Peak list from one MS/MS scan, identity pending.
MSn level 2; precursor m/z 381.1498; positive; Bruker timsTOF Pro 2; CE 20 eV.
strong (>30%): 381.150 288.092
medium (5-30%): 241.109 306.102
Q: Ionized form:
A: [M+H]+
Q: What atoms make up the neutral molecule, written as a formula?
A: C19H20N6OS
Q: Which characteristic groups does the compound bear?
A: amide, tertiary amine, benzene ring, piperazine, thiazole
Q: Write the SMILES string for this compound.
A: O=C(Nc1ccccc1)c1ccc(N2CCN(Cc3cscn3)CC2)nn1
